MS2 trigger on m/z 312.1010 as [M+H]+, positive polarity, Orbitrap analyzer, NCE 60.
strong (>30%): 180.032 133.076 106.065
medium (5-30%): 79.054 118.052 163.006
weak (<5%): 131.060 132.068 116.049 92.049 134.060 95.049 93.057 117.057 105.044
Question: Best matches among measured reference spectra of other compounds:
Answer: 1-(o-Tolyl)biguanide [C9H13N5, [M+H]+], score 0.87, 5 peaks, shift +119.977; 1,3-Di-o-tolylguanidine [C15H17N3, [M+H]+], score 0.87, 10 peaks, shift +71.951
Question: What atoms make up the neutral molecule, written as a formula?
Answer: C16H14ClN5
Question: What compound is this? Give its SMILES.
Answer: Clc1ccc2ncnc(N3C4CCC3c3cn[nH]c3C4)c2c1
